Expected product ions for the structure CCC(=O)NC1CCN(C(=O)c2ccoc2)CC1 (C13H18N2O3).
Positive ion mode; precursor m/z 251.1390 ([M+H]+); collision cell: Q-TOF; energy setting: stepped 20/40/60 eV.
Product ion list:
+++ (>30%): 95.0132. ++ (5-30%): 251.1391, 195.1134, 178.0868, 84.0812.
CCS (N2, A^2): 154.8
